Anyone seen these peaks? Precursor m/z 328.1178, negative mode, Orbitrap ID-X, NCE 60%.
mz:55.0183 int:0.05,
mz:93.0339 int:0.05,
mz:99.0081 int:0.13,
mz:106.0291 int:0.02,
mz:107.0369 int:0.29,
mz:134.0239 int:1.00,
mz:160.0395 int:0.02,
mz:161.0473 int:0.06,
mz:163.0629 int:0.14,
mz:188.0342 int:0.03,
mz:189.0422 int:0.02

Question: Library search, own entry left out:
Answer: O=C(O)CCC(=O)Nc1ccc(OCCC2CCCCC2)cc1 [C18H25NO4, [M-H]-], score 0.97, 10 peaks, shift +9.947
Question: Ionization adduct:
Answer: [M-H]-
Question: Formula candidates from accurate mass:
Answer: C8H21Cl2N9O (+1.4 ppm), C10H23N3O7S (-1.8 ppm), C11H24NO8P (+3.4 ppm), C18H19NO5 (-3.8 ppm), C14H15N7O3 (+4.4 ppm); 25 CHNOPSFCl formulas within 5 ppm
Question: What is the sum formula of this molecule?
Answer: C18H19NO5
Question: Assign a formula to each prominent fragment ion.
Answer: 163.0629 C9H9NO2-, 134.0239 C7H4NO2-, 107.0369 C6H5NO-
Question: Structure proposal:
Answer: O=C(O)CCC(=O)Nc1ccc(OCCOc2ccccc2)cc1
Question: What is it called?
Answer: 4-oxo-4-[4-(2-phenoxyethoxy)anilino]butanoic acid
